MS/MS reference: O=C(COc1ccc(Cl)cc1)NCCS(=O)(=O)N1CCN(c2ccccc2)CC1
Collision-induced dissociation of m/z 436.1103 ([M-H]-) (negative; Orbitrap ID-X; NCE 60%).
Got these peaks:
- 126.011(1.00)
- 64.970(0.59) HO2S-
- 63.962(0.27) O2S-
- 184.016(0.16)
- 120.012(0.09) C3H6NO2S-
- 106.066(0.08) C7H8N-
- 126.995(0.06) C6H4ClO-
- 225.069(0.03)
